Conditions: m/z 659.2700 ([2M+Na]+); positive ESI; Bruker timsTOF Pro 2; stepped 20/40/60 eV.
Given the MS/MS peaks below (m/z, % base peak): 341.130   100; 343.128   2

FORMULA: C17H22N2O2S
RDBE: 8
